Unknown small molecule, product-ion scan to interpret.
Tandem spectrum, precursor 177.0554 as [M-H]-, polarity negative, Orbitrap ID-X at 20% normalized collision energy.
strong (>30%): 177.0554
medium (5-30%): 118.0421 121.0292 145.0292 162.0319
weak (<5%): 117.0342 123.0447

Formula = C10H10O3
Smiles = C(=CC(=O)OC)c1ccc(O)cc1
Name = Methyl 4-hydroxycinnamate
Reported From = Plumeria obtusa, Phellodendron chinense and 15 more
